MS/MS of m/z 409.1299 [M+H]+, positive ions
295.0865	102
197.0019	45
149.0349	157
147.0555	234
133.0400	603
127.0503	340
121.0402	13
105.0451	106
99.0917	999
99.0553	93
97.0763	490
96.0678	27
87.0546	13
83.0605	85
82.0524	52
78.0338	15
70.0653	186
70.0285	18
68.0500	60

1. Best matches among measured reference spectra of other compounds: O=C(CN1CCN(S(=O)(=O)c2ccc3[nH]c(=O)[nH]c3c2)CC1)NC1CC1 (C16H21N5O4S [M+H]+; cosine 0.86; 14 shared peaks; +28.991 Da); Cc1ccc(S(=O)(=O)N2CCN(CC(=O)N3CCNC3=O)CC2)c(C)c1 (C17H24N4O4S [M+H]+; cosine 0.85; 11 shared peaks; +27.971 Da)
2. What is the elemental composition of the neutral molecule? C16H20N6O5S
3. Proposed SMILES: O=C(CN1CCN(S(=O)(=O)c2ccc3[nH]c(=O)[nH]c3c2)CC1)N1CCNC1=O
4. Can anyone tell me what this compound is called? 5-({4-[2-oxo-2-(2-oxoimidazolidin-1-yl)ethyl]piperazin-1-yl}sulfonyl)-2,3-dihydro-1H-1,3-benzodiazol-2-one
5. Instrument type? Bruker timsTOF Pro 2
6. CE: 60 eV
7. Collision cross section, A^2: 202.2
